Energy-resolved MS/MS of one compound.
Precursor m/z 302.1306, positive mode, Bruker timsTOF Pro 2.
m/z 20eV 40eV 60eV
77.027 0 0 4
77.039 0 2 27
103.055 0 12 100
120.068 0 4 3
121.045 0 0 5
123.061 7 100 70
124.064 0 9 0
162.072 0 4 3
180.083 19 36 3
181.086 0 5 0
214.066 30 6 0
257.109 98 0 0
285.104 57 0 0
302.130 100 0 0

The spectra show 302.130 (C16H17FN3O2+) as the strongest signal at low energy, with 103.055 (C8H7+) taking its place at high energy.
How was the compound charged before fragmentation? [M+H]+. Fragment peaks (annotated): 285.104 C16H14FN2O2+; 257.109 C15H14FN2O+; 180.083 C10H11FNO+; 123.061 C8H8F+; 103.055 C8H7+; 77.039 C6H5+. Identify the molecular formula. C16H16FN3O2. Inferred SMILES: CN(CCc1ccc(F)cc1)C(=O)c1ccc(C(N)=O)nc1. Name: N5-[2-(4-fluorophenyl)ethyl]-N5-methylpyridine-2,5-dicarboxamide.
